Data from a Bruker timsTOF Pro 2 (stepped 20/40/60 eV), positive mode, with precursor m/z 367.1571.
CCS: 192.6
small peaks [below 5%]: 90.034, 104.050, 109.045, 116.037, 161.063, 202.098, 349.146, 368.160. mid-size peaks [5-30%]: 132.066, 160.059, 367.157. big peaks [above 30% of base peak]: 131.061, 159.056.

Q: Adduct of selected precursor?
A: [M+H]+
Q: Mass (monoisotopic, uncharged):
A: 366.1492
Q: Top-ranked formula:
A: C20H19FN4O2
Q: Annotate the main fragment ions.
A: 131.061 C8H7N2+, 109.045 C7H6F+
Q: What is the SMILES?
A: Cn1cnc2cc(C(=O)NC3CCN(Cc4ccc(F)cc4)C3=O)ccc21
